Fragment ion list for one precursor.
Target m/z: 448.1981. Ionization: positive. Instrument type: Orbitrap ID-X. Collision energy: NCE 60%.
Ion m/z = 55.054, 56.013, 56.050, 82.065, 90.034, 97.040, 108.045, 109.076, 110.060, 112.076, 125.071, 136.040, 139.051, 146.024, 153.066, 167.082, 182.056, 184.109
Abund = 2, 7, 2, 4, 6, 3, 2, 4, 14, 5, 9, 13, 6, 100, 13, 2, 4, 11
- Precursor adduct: [M+H]+
- How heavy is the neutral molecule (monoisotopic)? 447.1907
- Neutral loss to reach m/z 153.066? C17H17N3O2
- Which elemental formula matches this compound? C24H25N5O4
- Proposed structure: CN1C(=O)NC2(CCN(C(=O)Nc3cccc(C(=O)N4CCc5ccccc54)c3)CC2)C1=O
